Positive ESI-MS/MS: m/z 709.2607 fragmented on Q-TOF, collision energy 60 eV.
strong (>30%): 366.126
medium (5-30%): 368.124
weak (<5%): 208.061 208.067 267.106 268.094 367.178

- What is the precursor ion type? [2M+Na]+
- Formula: C18H21N3O2S
- Composition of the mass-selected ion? C36H42N6NaO4S2+
